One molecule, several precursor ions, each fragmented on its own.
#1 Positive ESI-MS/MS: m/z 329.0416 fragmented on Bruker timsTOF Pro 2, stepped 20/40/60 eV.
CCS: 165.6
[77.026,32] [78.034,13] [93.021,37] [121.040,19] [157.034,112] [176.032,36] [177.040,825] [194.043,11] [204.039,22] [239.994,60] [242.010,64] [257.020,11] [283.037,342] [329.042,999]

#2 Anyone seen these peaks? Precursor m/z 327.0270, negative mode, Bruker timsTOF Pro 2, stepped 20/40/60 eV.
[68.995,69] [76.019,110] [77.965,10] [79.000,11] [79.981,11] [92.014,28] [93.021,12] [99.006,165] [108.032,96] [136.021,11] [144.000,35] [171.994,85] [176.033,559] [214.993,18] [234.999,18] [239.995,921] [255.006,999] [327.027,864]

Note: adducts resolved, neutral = 328.0343 from 329.0416 as [M+H]+, 328.0343 from 327.0270 as [M-H]-.
- Predicted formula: C10H11F3N2O5S
- Annotate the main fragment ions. from the [M+H]+ precursor, 283.037 C9H10F3N2O3S+, 242.010 C7H7F3NO3S+, 239.994 C7H5F3NO3S+, 176.032 C7H5F3NO+, 93.021 C5H3NO+
- Can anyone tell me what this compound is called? (2S)-2-[6-(2,2,2-trifluoroethoxy)pyridine-3-sulfonamido]propanoic acid
- Identify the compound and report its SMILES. CC(NS(=O)(=O)c1ccc(OCC(F)(F)F)nc1)C(=O)O
